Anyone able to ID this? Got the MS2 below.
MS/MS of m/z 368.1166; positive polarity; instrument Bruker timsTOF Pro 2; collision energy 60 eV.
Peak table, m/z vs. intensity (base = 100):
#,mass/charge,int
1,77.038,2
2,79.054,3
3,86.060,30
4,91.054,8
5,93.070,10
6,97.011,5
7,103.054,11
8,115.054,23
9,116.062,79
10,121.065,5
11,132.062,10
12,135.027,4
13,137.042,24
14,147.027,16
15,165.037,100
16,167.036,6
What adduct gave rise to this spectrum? [M+H]+. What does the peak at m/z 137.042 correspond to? C8H9S+. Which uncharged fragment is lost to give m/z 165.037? C8H13NO5. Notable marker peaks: 91.054 = benzyl/tropylium, 77.038 = phenyl. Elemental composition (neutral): C17H21NO6S. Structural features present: carboxylic acid, amide, benzene ring, morpholine. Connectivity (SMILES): C(CS(=O)(=O)c1ccc2c(c1)CCC2)C(=O)N1CCOC(C(=O)O)C1.
